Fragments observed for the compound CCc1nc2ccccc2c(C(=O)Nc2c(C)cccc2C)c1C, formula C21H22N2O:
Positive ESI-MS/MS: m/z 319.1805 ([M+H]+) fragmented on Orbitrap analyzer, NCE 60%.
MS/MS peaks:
171.1042  100, 170.0965  60, 188.1070  32, 156.0807  15, 143.0729  13, 157.0885  10, 172.1121  7, 173.0837  7, 319.1805  6, 198.0913  6, 186.0912  6, 144.0808  3, 155.0730  2
